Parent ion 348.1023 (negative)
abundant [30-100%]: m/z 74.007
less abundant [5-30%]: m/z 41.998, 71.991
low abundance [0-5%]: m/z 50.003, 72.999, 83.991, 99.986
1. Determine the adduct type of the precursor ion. [M-H]-
2. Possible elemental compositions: C16H19N3O4S (-0.1 ppm), C11H26Cl2N3O3P (+2.0 ppm), C13H20FN3O5S (-3.4 ppm); 47 CHNOPSFCl formulas within 5 ppm
3. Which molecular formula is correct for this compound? C16H19N3O4S
4. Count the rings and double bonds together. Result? 9
5. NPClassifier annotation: Amino acids and Peptides / β-lactams / Penicillins
6. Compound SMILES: CC1(C)SC2C(NC(=O)C(N)c3ccccc3)C(=O)N2C1C(=O)O
7. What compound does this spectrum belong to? Ampicillin
8. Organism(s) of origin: Streptomyces niveus, Streptomyces koyangensis and 2 more
9. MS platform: Orbitrap ID-X
10. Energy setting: NCE 60
